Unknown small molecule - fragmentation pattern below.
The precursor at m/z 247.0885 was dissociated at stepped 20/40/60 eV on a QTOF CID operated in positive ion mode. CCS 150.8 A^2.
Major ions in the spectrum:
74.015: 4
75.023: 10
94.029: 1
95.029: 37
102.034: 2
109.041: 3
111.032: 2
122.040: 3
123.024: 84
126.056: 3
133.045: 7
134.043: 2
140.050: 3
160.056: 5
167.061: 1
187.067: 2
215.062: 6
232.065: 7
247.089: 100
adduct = [M+H]+
formula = C13H11FN2O2
groups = amide, methoxy, benzene ring, pyridine, aryl fluoride
name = 2-fluoro-N-(6-methoxypyridin-3-yl)benzamide
smiles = c1(OC)ccc(NC(=O)c2ccccc2F)cn1
